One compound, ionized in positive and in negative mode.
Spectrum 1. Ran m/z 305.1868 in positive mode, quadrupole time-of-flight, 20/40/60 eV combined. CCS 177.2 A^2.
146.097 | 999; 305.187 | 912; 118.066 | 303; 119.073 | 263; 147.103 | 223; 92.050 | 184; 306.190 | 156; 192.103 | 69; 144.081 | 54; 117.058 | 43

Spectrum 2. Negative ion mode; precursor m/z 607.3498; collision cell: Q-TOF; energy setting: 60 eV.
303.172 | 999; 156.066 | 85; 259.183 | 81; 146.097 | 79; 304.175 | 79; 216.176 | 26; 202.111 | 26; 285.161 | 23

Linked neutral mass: 304.1795 from 305.1868 as [M+H]+; 304.1785 from 607.3498 as [2M-H]-
FORMULA	C17H24N2O3
FRAGMENTS	from the [M+H]+ precursor, 192.103 C11H14NO2+; 146.097 C10H12N+; 119.073 C8H9N+; 118.066 C8H8N+; 92.050 C6H6N+
SMILES	O=C(NC(CC(C)C)C(=O)O)C1(c2cccnc2)CCCC1
